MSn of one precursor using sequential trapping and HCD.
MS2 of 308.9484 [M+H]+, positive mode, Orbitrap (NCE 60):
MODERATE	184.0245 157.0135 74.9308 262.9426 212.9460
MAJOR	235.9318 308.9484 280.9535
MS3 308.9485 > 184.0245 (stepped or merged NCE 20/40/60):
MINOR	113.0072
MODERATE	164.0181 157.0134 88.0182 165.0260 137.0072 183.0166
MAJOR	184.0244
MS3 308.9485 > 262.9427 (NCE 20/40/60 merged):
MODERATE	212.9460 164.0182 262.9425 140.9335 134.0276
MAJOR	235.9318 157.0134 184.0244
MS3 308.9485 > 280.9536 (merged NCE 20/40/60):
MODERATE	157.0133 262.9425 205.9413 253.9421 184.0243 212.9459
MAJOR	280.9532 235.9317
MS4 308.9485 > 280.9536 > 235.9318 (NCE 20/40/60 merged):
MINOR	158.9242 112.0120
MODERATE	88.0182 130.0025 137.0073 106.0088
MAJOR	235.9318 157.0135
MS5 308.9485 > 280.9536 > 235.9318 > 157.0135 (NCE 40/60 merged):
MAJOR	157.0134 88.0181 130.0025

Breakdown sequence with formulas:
C9H5BrF3N2O2+ -(CH2BrO2)-> C8H3F3N2+
C9H5BrF3N2O2+ -(CH2O2)-> C8H3BrF3N2+
C9H5BrF3N2O2+ -(CO)-> C8H5BrF3N2O+ -(CH3NO)-> C7H2BrF3N+
formula	C9H4BrF3N2O2
smiles	O=C(O)c1cn2cc(Br)cc(C(F)(F)F)c2n1
